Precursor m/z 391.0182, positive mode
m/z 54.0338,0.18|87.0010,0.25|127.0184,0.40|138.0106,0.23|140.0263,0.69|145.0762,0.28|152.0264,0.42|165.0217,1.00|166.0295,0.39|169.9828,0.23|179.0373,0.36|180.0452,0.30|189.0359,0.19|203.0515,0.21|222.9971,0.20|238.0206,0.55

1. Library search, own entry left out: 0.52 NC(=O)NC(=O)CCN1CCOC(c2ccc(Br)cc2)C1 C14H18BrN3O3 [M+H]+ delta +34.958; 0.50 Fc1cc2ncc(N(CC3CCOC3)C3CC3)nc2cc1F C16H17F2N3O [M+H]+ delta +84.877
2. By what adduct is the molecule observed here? [M+H]+
3. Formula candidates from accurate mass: C17H12Cl2N4OS (+0.1 ppm), C15H10F3O7P (-1.8 ppm), C18H13Cl2N2O2P (+4.5 ppm); 117 CHNOPSFCl formulas within 5 ppm
4. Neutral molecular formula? C17H12Cl2N4OS
5. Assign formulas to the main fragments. 238.0206 C10H9ClN3S+, 179.0373 C9H8ClN2+, 169.9828 C7H5ClNS+, 165.0217 C8H6ClN2+, 152.0264 C8H7ClN+, 145.0762 C9H9N2+, 140.0263 C7H7ClN+, 87.0010 C2H3N2S+
6. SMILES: S=C1NN2CC(=O)N(c3ccc(Cl)cc3)C=C2N1c1ccc(Cl)cc1
7. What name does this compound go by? 1,7-bis(4-chlorophenyl)-2-thioxo-1,2,3,7-tetrahydro[1,2,4]triazolo[1,5-a]pyrazin-6(5H)-one
8. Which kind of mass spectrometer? Orbitrap ID-X
9. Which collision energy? NCE 60%
